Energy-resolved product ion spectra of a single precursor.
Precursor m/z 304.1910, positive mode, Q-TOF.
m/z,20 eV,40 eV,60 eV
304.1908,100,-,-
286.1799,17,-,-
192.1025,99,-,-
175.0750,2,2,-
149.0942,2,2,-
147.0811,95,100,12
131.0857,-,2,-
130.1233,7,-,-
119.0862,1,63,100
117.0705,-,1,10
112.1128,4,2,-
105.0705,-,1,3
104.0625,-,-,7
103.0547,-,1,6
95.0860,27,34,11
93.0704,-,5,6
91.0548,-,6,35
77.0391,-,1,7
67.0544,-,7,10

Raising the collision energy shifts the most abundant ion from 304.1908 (C18H26NO3+) to 119.0862 (C9H11+).
Adduct	[M+H]+
Formula	C18H25NO3
Smiles	Cc1cc2c(cc1C)OC(C(=O)NC1CCC(CO)CC1)C2
